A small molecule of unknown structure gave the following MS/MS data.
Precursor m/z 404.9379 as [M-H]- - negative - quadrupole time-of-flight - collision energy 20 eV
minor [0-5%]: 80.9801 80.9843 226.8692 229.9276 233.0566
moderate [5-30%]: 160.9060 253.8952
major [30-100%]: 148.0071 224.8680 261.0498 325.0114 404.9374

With [M-H]- as the ion type, we get M = 404.9379 + 1.0073 = 405.9452.
Elemental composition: C13H12BrFN2O3S2, -1.2 ppm, RDBE 8.
Subformula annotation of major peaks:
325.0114 C13H10FN2O3S2-, loss of hydrogen bromide (BrH)
253.8952 C5H5BrNO2S2-, loss of C8H6FNO
224.8680 C4H2BrO2S2-, loss of C9H9FN2O
160.9060 C4H2BrS-, loss of C9H9FN2O3S
Our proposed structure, O=S(=O)(c1ccc(Br)s1)N(C)CC(=O)Nc1cccc(F)c1, matches the formula C13H12BrFN2O3S2.
